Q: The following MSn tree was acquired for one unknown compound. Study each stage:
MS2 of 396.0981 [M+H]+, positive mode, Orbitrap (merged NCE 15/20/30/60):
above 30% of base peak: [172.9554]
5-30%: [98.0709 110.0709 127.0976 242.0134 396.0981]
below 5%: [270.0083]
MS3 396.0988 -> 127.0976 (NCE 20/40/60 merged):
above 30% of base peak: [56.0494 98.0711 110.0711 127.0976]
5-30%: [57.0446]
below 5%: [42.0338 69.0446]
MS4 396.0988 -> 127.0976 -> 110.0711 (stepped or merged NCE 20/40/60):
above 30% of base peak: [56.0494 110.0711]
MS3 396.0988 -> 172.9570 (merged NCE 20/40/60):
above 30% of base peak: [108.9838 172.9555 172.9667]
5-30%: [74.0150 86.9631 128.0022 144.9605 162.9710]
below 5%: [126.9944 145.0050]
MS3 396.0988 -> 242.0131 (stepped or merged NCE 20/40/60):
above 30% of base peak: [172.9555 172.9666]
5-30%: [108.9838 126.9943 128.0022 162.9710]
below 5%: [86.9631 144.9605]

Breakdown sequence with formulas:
C17H20Cl2N5O2+ -(C12H9Cl2NO2)-> C5H11N4+ -(H3N)-> C5H8N3+
C17H20Cl2N5O2+ -(C6H10N4O)-> C11H10Cl2NO+
Q: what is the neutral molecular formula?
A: C17H19Cl2N5O2
Q: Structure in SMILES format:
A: Cc1nnc(CNC(=O)C2CCCN2C(=O)c2cc(Cl)ccc2Cl)n1C
Q: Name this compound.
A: 1-(2,5-dichlorobenzoyl)-N-[(4,5-dimethyl-4H-1,2,4-triazol-3-yl)methyl]pyrrolidine-2-carboxamide
